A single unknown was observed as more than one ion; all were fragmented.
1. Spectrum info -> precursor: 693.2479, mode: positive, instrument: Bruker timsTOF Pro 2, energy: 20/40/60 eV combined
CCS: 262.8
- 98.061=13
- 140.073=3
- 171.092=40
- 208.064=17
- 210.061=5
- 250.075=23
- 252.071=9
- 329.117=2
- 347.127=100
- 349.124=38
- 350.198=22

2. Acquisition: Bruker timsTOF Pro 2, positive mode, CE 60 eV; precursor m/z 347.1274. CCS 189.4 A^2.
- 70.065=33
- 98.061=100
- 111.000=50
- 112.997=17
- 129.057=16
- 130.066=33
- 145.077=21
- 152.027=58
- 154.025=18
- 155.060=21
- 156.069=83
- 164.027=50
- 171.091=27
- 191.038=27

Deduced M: 346.1203 from 693.2479 as [2M+H]+; 346.1201 from 347.1274 as [M+H]+.
1. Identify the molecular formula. C17H19ClN4O2
2. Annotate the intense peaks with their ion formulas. from the [M+H]+ precursor, 191.038 C10H8ClN2+, 156.069 C10H8N2+, 111.000 C6H4Cl+, 98.061 C5H8NO+, 70.065 C4H8N+
3. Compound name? N-[1-(3-chlorophenyl)-5-methyl-1H-pyrazol-4-yl]-2-(6-oxopiperidin-2-yl)acetamide
4. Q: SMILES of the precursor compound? Cc1c(NC(=O)CC2CCCC(=O)N2)cnn1-c1cccc(Cl)c1
